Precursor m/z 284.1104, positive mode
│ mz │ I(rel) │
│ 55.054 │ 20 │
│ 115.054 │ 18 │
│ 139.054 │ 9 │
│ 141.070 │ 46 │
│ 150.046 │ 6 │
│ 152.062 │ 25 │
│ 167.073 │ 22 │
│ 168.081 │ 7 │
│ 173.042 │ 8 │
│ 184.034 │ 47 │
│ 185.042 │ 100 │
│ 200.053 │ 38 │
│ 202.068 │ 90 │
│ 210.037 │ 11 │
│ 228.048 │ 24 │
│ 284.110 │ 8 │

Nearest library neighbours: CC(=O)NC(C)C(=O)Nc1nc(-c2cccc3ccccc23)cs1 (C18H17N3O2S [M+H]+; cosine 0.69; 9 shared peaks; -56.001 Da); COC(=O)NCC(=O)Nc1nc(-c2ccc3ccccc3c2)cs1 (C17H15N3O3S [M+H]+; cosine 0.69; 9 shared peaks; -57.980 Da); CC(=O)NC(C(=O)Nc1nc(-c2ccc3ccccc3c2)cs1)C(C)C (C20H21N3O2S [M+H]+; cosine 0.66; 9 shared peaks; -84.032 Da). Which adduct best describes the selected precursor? [M+H-H2O]+. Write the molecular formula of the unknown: C17H19NO2S. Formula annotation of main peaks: 202.068 C12H12NS+, 185.042 C12H9S+, 184.034 C12H8S+. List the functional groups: amide; alcohol; benzene ring; thiophene. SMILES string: O=C(CC1CC1)NCC(O)c1ccc(-c2cccs2)cc1. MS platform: Orbitrap ID-X, MSn scans merged into one pseudo-MS2. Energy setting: merged NCE 20/30/40/60.
